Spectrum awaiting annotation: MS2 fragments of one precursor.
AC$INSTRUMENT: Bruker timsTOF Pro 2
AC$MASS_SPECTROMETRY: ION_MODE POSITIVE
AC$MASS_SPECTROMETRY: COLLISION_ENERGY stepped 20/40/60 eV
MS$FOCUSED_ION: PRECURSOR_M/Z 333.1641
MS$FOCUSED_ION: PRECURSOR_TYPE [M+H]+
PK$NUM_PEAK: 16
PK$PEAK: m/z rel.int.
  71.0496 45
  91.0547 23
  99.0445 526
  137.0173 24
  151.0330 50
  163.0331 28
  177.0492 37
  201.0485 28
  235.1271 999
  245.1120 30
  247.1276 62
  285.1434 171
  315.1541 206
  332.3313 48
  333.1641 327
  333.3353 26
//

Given [M+H]+, one obtains M = 333.1641 - 1.0073 = 332.1568 Da.
formula_candidates=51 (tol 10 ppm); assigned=C18H24N2O2S; error=+2.9 ppm; rdbe=8
Explaining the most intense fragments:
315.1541 C18H23N2OS+, loss of water (H2O)
285.1434 C17H21N2S+, loss of CH4O2
247.1276 C14H19N2S+, loss of C4H6O2
235.1271 C13H19N2S+, loss of C5H6O2
151.0330 C7H7N2S+, loss of C11H18O2
99.0445 C5H7O2+, loss of C13H18N2S
71.0496 C4H7O+, loss of C14H18N2OS
Substructures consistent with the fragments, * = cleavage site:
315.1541 *CCC(C*)C(=O)Nc1sc2c(c1C#N)CCC(C(C)(C)C)C2
235.1271 *Nc1sc2c(c1C#N)CCC(C(C)(C)C)C2
99.0445 *C(=O)C1CCOC1
71.0496 *C1CCOC1
Formula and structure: C18H24N2O2S; CC(C)(C)C1CCc2c(sc(NC(=O)C3CCOC3)c2C#N)C1
